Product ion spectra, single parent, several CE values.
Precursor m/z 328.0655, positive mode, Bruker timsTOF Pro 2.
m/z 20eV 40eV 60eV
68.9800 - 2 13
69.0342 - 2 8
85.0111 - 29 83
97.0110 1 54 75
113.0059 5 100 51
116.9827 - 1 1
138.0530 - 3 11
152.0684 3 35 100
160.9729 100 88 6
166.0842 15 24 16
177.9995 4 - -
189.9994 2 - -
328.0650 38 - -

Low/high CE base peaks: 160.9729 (C5H5O2S2+) / 152.0684 (C6H9F3N+).
{"adduct": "[M+H]+", "fragments": "166.0842 C7H11F3N+; 160.9729 C5H5O2S2+; 152.0684 C6H9F3N+; 138.0530 C5H7F3N+; 97.0110 C5H5S+; 85.0111 C4H5S+", "formula": "C12H16F3NO2S2", "smiles": "Cc1csc(S(=O)(=O)N2CC(C(F)(F)F)CCC2C)c1", "name": "2-methyl-1-[(4-methylthiophen-2-yl)sulfonyl]-5-(trifluoromethyl)piperidine"}
